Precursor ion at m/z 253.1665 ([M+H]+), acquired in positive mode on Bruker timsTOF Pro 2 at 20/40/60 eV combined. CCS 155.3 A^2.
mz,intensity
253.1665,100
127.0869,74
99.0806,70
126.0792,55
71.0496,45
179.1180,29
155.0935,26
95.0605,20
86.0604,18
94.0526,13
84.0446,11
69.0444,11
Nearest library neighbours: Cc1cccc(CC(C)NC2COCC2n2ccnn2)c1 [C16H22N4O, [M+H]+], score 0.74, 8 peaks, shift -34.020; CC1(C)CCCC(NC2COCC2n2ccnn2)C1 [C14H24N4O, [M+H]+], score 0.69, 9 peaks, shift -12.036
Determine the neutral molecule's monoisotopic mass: 252.1586
Which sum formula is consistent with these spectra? C12H20N4O2
Connectivity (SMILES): C1(NC2CC(OCC)C2)COCC1n1ccnn1
State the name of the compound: (3R,4S)-N-(3-ethoxycyclobutyl)-4-(1H-1,2,3-triazol-1-yl)oxolan-3-amine
